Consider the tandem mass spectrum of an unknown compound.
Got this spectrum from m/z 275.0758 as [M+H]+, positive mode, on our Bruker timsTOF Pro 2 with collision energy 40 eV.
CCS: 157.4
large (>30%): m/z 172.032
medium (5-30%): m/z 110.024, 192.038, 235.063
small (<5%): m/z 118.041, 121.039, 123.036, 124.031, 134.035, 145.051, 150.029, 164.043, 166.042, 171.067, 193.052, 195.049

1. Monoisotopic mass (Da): 274.0678
2. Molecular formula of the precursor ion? C10H10F3N4O2+
3. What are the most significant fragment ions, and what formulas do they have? 235.063 C10H8FN4O2+, 192.038 C6H5F3N3O+, 172.032 C6H4F2N3O+, 110.024 C5H4NO2+
4. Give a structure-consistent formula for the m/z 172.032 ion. C6H4F2N3O+
5. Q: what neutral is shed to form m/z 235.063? F2H2
6. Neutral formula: C10H9F3N4O2
7. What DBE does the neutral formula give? 7
8. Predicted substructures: amide, pyrazole, trifluoromethyl
9. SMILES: Cc1cc(C(=O)Nc2cn(C)nc2C(F)(F)F)no1
